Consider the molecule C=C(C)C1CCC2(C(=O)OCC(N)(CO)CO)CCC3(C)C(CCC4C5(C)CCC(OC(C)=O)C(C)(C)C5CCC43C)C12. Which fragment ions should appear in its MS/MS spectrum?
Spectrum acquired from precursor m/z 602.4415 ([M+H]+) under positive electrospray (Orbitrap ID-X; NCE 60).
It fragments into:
81.0697 <58> <C6H9+>;
93.0697 <46> <C7H9+>;
95.0854 <100> <C7H11+>;
105.0698 <48> <C8H9+>;
107.0854 <68> <C8H11+>;
109.1011 <55> <C8H13+>;
119.0855 <55> <C9H11+>;
121.1011 <56> <C9H13+>;
133.1012 <52> <C10H13+>;
147.1169 <50> <C11H15+>;
189.1641 <52> <C14H21+>;
191.1797 <47> <C14H23+>
